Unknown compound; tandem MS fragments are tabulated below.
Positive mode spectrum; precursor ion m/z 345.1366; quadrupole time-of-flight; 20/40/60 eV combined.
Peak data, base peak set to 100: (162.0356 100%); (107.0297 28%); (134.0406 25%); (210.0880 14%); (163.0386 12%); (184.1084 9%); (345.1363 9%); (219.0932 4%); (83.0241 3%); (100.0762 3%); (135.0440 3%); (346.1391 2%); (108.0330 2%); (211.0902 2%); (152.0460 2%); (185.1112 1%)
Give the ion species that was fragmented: [M+H]+
Formula: C17H17FN4O3
Identify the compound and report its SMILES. Cc1noc(C2CN(C(=O)c3cc4c(F)cccc4[nH]3)CC(C)O2)n1
Exam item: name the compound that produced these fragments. 4-fluoro-2-[(2R,6R)-2-methyl-6-(3-methyl-1,2,4-oxadiazol-5-yl)morpholine-4-carbonyl]-1H-indole
